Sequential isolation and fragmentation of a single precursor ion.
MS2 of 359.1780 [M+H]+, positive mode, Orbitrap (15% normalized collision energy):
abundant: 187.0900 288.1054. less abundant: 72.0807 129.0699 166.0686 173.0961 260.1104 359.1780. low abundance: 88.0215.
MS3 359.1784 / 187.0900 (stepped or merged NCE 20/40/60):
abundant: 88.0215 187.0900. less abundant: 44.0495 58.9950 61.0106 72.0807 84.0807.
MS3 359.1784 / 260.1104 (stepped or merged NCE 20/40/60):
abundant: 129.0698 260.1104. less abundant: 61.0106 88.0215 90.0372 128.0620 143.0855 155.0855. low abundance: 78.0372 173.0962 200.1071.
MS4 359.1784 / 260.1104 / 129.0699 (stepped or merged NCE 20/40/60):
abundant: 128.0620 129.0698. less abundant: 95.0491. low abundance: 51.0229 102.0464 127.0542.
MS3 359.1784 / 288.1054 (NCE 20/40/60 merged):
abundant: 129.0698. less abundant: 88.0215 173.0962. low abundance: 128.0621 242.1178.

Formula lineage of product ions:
C20H27N2O2S+, minus C12H12O gives C8H15N2OS+
C20H27N2O2S+, minus C5H9NO gives C15H18NOS+, minus C5H9NOS gives C10H9+
C20H27N2O2S+, minus C4H9N gives C16H18NO2S+
Question: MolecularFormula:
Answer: C20H26N2O2S
Question: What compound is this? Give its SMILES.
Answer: O=C(C1CSCN1C(=O)CC1CCc2ccccc2C1)N1CCCC1
